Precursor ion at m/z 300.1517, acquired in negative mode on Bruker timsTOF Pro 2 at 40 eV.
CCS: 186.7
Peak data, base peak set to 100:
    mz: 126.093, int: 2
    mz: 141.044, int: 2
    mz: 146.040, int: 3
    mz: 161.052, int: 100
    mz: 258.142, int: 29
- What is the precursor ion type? [M-H]-
- Elemental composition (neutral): C17H20FN3O
- Proposed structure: CC(=O)N1CCC(CNc2ccnc3c(F)cccc23)CC1
